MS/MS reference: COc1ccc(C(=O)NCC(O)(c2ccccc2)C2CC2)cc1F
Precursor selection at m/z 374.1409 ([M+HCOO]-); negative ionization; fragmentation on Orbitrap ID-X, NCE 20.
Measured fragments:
328.134	100	C19H19FNO3-
44.998	21
250.087	6	C16H12NO2-
182.061	4
